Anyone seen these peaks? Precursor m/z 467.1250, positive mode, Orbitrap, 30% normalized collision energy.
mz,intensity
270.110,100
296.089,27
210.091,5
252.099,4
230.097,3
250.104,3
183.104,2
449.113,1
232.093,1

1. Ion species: [M+H]+
2. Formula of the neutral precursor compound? C22H21F3N2O4S
3. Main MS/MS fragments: 296.089 C15H13F3NO2+; 270.110 C14H15F3NO+; 210.091 C14H12NO+
4. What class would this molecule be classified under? Anilides
5. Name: Esaxerenone
6. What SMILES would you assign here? c1cccc(-c2c(C)c(C(=O)Nc3ccc(S(C)(=O)=O)cc3)cn2CCO)c1C(F)(F)F
